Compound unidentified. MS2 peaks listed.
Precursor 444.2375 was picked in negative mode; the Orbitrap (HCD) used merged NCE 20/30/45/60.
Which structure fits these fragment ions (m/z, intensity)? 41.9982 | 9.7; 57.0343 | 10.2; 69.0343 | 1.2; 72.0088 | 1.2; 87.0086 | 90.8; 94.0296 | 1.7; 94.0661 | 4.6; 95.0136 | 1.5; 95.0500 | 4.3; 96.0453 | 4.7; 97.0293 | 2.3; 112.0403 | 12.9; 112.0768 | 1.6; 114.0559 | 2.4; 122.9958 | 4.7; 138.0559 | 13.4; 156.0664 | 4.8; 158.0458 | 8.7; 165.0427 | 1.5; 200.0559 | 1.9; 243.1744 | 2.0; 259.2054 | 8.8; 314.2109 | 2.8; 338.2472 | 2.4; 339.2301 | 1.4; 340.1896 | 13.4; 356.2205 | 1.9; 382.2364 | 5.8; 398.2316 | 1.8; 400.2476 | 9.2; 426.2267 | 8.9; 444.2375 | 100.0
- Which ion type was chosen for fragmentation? [M-H]-
- what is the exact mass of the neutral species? 445.2464
- The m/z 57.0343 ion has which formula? C3H5O-
- Deduce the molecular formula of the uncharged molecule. C25H35NO6
- Which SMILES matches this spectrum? C1(C(C)=CC)C=CC2CC(C)CC(C)C2C1C(O)=C1C(=O)NC(CC(C)(O)C(=O)O)C1=O
- Known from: Chaetomium globosum
